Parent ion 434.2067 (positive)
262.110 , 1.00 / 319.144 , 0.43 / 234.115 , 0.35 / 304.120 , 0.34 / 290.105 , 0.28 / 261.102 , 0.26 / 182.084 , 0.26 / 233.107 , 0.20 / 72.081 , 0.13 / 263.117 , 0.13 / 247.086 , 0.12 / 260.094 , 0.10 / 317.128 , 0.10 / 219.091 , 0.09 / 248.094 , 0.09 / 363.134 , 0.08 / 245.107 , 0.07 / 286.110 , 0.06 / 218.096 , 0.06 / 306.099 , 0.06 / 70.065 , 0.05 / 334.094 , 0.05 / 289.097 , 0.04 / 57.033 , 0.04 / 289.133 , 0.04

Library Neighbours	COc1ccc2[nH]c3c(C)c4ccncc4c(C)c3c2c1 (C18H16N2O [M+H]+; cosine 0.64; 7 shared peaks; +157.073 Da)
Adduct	[M+H]+
Candidate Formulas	C15H33FN3O8P (+1.1 ppm), C25H27N3O4 (-1.7 ppm), C16H26F3N9S (+2.4 ppm), C22H37Cl2NOS (+4.9 ppm); 65 CHNOPSFCl formulas within 5 ppm
Formula	C25H27N3O4
Precursor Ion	C25H28N3O4+
Fragments	319.144 C20H19N2O2+, 304.120 C19H16N2O2+, 290.105 C18H14N2O2+, 262.110 C17H14N2O+, 261.102 C17H13N2O+, 234.115 C16H14N2+, 233.107 C16H13N2+, 182.084 C12H10N2+
Class	Alkaloids and derivatives > Camptothecins
Groups	lactone, alcohol, secondary amine, benzene ring, pyridine
Smiles	CCC1(O)C(=O)OCc2c1cc1n(c2=O)Cc2c-1nc1ccccc1c2CCNC(C)C
Name	Belotecan
Instrument	Orbitrap ID-X
Collision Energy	60% (normalized)
